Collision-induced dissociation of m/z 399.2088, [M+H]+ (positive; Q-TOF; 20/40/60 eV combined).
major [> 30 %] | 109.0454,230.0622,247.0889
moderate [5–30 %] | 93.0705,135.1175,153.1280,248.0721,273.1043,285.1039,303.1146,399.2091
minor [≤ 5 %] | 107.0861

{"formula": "C23H27FN2O3", "smiles": "O=C(NC1CCOC2(CCCCC2)C1)c1cccnc1OCc1ccccc1F"}
